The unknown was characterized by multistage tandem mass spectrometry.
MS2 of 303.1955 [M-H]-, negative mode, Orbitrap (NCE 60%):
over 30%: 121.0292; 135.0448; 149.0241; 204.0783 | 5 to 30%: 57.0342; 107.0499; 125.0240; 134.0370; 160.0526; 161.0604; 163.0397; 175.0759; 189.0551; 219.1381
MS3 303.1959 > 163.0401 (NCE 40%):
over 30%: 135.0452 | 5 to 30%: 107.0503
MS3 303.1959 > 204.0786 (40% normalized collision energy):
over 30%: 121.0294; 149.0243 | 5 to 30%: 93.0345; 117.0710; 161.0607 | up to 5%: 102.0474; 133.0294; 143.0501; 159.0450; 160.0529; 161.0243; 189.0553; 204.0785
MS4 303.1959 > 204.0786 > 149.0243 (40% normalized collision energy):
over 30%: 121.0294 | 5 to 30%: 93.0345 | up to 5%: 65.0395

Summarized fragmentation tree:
C19H27O3- -(C10H20)-> C9H7O3-
C19H27O3- -(C7H15)-> C12H12O3- -(C4H7)-> C8H5O3-
Candidate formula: C19H28O3
Assign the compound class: Lipids and lipid-like molecules > Prenol lipids > Quinone and hydroquinone lipids
npclassifier: Polyketides / Aromatic polyketides
Name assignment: Flavoglaucin
Suggested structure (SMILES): CCCCCCCc1c(O)cc(CC=C(C)C)c(O)c1C=O
